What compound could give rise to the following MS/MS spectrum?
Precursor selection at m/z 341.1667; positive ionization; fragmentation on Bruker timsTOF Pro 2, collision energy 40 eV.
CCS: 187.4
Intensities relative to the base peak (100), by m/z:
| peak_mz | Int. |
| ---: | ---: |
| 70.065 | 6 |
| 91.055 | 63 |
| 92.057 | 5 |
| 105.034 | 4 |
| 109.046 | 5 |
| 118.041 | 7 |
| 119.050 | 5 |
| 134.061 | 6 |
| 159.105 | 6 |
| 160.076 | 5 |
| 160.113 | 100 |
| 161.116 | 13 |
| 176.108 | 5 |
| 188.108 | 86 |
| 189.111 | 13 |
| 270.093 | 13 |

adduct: [M+H]+
formula: C20H21FN2O2
groups: amide; benzene ring; pyrrolidine; aryl fluoride
smiles: c1(C(=O)N2CCCC2)ccc(CNC(=O)Cc2ccccc2F)cc1
